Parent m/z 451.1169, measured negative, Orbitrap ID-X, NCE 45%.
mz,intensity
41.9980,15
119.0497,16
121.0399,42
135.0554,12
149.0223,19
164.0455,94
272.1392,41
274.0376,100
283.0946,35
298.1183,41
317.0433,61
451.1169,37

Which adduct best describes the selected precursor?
[M-H]-
State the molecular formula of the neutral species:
C23H21ClN4O4
Canonical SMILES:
COc1ccccc1CCNC(=O)c1cn(C)c2c(=O)n(-c3ccc(Cl)cc3)c(=O)[nH]c12
